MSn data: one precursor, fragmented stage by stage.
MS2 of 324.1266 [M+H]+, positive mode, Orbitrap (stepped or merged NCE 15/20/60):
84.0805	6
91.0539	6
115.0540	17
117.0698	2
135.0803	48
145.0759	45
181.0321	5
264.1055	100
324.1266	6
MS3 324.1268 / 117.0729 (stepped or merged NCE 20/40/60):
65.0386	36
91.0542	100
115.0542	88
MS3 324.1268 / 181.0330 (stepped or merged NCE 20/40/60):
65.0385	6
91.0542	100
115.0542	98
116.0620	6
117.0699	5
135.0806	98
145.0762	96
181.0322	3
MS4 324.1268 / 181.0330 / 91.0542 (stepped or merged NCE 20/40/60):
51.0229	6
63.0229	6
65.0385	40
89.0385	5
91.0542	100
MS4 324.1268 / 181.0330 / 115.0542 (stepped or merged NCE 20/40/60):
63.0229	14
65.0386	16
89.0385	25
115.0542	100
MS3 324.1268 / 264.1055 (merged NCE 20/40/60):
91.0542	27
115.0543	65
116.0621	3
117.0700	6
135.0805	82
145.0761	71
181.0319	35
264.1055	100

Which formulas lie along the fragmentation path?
C16H22NO4S+, minus C7H13NO2 gives C9H9O2S+, minus C2H2O2S gives C7H7+
C16H22NO4S+, minus C7H13NO2 gives C9H9O2S+, minus H2O2S gives C9H7+
C16H22NO4S+, minus C2H4O2 gives C14H18NO2S+
FORMULA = C16H21NO4S
SMILES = O=C(O)CC1CCCCN1S(=O)(=O)c1ccc2c(c1)CCC2
